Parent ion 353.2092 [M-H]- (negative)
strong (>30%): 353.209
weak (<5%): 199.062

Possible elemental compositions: C15H31FN2O6 (-0.4 ppm), C19H26N6O (-0.9 ppm), C16H35O6P (-1.8 ppm), C17H36FO2PS (+2.0 ppm), C14H26F4N6 (+2.7 ppm); 18 CHNOPSFCl formulas within 5 ppm. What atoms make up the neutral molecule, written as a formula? C19H26N6O. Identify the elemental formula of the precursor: C19H25N6O-. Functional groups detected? tertiary amine; urea; benzene ring; piperidine; pyrrolidine. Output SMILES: O=C(Nc1cccc(Cn2cncn2)c1)N1CCCC(N2CCCC2)C1. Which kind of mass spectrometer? Orbitrap ID-X. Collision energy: NCE 20%.
